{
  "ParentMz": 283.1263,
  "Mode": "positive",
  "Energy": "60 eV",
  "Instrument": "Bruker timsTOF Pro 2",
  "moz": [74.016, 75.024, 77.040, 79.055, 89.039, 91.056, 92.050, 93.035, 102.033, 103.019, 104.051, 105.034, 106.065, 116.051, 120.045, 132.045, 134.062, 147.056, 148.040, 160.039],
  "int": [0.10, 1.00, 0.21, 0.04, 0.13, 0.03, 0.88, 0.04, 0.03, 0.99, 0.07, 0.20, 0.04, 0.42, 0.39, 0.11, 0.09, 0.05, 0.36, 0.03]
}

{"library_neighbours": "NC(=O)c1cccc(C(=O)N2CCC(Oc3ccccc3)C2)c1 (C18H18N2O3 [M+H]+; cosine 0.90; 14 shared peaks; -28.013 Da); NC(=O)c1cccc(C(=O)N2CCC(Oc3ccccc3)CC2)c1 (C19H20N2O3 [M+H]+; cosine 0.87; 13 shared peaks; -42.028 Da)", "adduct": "[M+H]+", "formula": "C14H16F2N2O2", "fragments": "148.040 C8H6NO2+; 132.045 C8H6NO+; 105.034 C7H5O+", "diagnostic_ions": "105.034 = benzoyl", "smiles": "CC1(CC(F)F)CN(C(=O)c2cccc(C(N)=O)c2)C1"}
